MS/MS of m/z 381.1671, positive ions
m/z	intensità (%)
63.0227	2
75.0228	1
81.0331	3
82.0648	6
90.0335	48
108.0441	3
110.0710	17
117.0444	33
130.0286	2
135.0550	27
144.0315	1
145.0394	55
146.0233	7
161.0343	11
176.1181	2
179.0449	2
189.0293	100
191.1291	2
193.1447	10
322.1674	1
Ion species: [M+H]+. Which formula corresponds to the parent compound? C19H20N6O3. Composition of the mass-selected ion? C19H21N6O3+. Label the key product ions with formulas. 189.0293 C9H5N2O3+, 145.0394 C8H5N2O+, 90.0335 C6H4N+. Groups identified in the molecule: amide; benzene ring; piperidine. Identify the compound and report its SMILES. O=C(c1cccc(-c2noc(=O)[nH]2)c1)N1CCC(c2nnc3n2CCC3)CC1. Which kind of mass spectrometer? Orbitrap ID-X. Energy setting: NCE 60.
